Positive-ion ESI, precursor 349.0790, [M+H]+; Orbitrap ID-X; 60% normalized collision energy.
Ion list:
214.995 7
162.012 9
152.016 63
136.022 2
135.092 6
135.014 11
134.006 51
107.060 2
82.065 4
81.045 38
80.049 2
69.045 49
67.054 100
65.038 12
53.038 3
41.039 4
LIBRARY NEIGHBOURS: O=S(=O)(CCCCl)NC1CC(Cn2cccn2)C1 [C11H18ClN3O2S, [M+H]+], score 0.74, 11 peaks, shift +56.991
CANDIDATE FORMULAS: C22H14ClFO (0.0 ppm), C15H13F5N2S (-0.7 ppm), C15H16N4O2S2 (+0.7 ppm), C9H22Cl2N6S2 (-2.1 ppm), C12H9FN8O4 (-3.9 ppm); 62 CHNOPSFCl formulas within 5 ppm
FORMULA: C15H16N4O2S2
GROUPS: sulfonamide, pyridine, thiophene, pyrazole
SMILES: O=S(=O)(NC1CC(Cn2cccn2)C1)c1cnc2ccsc2c1
